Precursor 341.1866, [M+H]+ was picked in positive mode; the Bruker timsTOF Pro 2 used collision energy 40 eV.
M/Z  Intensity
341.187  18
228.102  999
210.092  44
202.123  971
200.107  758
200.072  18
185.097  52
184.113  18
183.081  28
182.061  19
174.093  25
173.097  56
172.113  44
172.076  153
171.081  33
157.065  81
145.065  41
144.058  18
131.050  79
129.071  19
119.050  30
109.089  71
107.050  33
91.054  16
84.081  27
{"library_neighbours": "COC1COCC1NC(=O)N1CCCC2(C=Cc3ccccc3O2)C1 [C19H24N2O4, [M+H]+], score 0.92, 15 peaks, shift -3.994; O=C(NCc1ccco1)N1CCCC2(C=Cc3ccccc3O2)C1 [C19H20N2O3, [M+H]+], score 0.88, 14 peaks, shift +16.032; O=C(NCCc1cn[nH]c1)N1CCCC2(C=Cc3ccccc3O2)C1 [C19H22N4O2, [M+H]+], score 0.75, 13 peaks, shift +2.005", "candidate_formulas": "C20H24N2O3 (+1.9 ppm), C18H29O4P (-3.0 ppm), C13H29N2O6P (+8.8 ppm); 41 CHNOPSFCl formulas within 10 ppm", "formula": "C20H24N2O3", "smiles": "O=C(NC1CC2CCC1O2)N1CCCC2(C=Cc3ccccc3O2)C1"}
